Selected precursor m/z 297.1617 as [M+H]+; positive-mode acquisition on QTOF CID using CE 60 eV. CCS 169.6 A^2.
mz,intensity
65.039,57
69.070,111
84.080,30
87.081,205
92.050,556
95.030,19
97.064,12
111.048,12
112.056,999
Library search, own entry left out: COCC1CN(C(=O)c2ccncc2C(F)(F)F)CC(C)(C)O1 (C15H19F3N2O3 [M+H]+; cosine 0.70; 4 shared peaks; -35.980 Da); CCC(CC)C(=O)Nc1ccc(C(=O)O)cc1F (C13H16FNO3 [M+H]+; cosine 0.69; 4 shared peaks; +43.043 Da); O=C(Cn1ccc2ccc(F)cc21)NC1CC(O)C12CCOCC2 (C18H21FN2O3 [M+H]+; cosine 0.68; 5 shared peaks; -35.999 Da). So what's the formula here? C15H21FN2O3. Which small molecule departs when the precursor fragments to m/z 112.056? C9H15NO3. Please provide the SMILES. c1ccc(F)c(NC(=O)CNC(C)(CC)CC(=O)OC)c1.
